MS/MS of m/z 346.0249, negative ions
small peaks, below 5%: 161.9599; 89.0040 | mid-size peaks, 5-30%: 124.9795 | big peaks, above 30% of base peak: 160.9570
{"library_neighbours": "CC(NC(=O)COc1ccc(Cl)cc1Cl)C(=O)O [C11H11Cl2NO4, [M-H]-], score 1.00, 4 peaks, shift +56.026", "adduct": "[M-H]-", "formula": "C14H15Cl2NO5", "precursor_ion": "C14H14Cl2NO5-", "smiles": "O=C(O)C1CN(C(=O)CCOc2cccc(Cl)c2Cl)CCO1", "instrument": "Bruker timsTOF Pro 2", "collision_energy": "60 eV", "ccs": "175.3"}
